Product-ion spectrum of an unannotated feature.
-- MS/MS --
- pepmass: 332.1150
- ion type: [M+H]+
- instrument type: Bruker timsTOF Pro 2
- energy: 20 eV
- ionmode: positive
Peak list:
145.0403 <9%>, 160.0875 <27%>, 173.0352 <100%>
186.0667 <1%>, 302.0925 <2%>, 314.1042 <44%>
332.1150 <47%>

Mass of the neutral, [M+H]+ basis: 332.1150 - 1.0073 = 331.1077 Da
Q: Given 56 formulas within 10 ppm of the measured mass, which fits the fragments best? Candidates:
C15H14FN5O3 -1.0 ppm, 100%
C18H13N5O2 +2.4 ppm, 100%
C16H18N3O3P -2.6 ppm, 100%
Candidate C18H13N5O2 preferred (+2.4 ppm, RDBE 15); candidates such as C15H14FN5O3 achieve the same coverage only with more heteroatom kinds.
Peak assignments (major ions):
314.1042 C18H12N5O+, loss of water (H2O)
173.0352 C9H5N2O2+, loss of C9H9N3
160.0875 C9H10N3+, loss of C9H4N2O2
145.0403 C8H5N2O+, loss of C10H9N3O
Substructures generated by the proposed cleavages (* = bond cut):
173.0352 *C(=O)c1n[nH]c(=O)c2ccccc12
160.0875 *Nc1cccc(-c2ccn[nH]2)c1
145.0403 *c1n[nH]c(=O)c2ccccc12
Assigned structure O=C(Nc1cccc(-c2ccn[nH]2)c1)c1n[nH]c(=O)c2ccccc12; molecular formula C18H13N5O2.
